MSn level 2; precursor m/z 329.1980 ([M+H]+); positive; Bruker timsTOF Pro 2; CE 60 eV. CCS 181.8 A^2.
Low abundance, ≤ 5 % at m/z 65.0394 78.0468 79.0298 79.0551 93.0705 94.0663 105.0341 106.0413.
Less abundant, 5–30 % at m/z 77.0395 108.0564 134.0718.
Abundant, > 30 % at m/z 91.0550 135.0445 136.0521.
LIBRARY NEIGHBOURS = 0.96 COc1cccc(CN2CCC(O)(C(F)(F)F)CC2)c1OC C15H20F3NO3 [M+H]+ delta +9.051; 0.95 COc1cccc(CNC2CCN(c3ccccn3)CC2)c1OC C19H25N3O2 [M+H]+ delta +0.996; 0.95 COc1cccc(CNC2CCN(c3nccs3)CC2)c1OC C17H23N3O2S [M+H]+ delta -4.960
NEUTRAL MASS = 328.1899
CANDIDATE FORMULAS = C18H24N4O2 (+2.4 ppm), C15H28ClF3N2 (+4.3 ppm), C12H26F2N4O4 (-4.5 ppm), C13H30FN2O4P (-6.1 ppm); 30 CHNOPSFCl formulas within 10 ppm
FORMULA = C18H24N4O2
RDBE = 9
GROUPS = methoxy; secondary amine; benzene ring; piperidine; pyrimidine
SMILES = COc1cccc(CNC2CCN(c3ncccn3)CC2)c1OC
